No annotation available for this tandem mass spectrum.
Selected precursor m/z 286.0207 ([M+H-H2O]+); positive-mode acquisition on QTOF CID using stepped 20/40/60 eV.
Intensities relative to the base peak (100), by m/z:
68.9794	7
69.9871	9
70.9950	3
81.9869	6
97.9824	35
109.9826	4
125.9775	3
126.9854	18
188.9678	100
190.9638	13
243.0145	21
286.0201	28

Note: [M+H-H2O]+ assumed; M = 286.0207 + 17.0033 = 303.0240 Da.
The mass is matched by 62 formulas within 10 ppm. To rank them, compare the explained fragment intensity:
C11H13NO5S2 +1.6 ppm, 100%
C8H9ClF3N3O4 +2.0 ppm, 100%
C8H14FNO6S2 -2.2 ppm, 100%
Tied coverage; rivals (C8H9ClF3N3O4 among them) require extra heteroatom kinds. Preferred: C11H13NO5S2, +1.6 ppm, RDBE 6.
Subformula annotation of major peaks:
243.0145 C10H11O3S2+, loss of isocyanic acid (CHNO)
188.9678 C6H5O3S2+, loss of C5H7NO
109.9826 C5H2OS+, loss of C6H10NO3S
81.9869 C4H2S+, loss of C7H10NO4S
Annotation: CS(=O)(=O)c1ccc(C(=O)NCC2(C(=O)O)CC2)s1, C11H13NO5S2
